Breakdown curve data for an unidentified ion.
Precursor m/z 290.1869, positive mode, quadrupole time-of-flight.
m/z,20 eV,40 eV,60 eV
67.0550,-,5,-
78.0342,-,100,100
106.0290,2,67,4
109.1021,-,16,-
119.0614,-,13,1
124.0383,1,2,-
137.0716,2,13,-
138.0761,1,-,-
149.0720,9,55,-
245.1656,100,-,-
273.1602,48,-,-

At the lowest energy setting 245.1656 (C15H21N2O+) is the base peak; at the highest, 78.0342 (C5H4N+) is.
Question: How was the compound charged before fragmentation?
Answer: [M+H]+
Question: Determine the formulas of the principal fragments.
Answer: 273.1602 C16H21N2O2+, 245.1656 C15H21N2O+, 149.0720 C8H9N2O+, 137.0716 C7H9N2O+, 119.0614 C7H7N2+, 109.1021 C8H13+, 106.0290 C6H4NO+, 78.0342 C5H4N+
Question: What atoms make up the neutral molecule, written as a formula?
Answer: C16H23N3O2
Question: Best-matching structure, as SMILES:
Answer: NC(=O)CN(CCC1CCCCC1)C(=O)c1ccccn1
